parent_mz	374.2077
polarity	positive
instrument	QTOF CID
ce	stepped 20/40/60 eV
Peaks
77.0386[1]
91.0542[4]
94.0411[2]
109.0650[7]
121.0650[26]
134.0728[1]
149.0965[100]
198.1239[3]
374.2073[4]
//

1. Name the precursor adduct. [M+H]+
2. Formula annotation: C20H27N3O4
3. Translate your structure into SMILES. c1(C(C)(C)C(=O)N2CCOC(c3noc(C(C)C)n3)C2)ccc(OC)cc1
4. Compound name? 2-(4-methoxyphenyl)-2-methyl-1-{2-[5-(propan-2-yl)-1,2,4-oxadiazol-3-yl]morpholin-4-yl}propan-1-one
